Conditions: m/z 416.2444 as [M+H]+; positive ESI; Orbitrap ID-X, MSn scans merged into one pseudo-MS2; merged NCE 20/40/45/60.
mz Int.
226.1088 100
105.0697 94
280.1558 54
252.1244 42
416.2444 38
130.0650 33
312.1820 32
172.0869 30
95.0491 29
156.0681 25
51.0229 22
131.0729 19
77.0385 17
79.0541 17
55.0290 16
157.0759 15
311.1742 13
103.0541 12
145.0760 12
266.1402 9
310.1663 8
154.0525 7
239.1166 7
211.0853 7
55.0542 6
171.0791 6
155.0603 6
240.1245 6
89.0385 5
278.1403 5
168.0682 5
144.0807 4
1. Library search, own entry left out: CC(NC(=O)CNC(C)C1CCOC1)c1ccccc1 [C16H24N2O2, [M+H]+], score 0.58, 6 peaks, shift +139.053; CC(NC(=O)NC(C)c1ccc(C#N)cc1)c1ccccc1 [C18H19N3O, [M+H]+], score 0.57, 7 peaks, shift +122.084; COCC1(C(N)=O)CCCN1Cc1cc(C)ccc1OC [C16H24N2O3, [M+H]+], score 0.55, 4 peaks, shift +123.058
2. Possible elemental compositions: C25H29N5O (-0.2 ppm), C13H32F2N9O2P (-3.2 ppm), C23H34N3O2P (-4.2 ppm), C19H39F2NO2S2 (-4.6 ppm); 30 CHNOPSFCl formulas within 5 ppm
3. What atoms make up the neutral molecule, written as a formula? C25H29N5O
4. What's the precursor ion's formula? C25H30N5O+
5. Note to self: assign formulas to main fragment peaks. 280.1558 C16H18N5+, 226.1088 C12H12N5+, 105.0697 C8H9+
6. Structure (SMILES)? COCC1CCN(c2nnc(-c3cn(C)c4ccccc34)n2CCc2ccccc2)C1
